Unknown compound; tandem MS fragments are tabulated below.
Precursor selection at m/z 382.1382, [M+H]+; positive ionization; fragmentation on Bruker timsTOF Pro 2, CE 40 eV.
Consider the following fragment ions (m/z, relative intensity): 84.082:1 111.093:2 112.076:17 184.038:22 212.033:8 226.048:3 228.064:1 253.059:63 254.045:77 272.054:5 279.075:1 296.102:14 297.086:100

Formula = C18H18F3N3O3
Groups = amide; lactam; benzene ring; piperazine; trifluoromethyl
Smiles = FC(F)(F)c1cccc(-c2nc(C(=O)N3CCNC(=O)C3(C)C)c(C)o2)c1
Name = 3,3-dimethyl-4-{5-methyl-2-[3-(trifluoromethyl)phenyl]-1,3-oxazole-4-carbonyl}piperazin-2-one
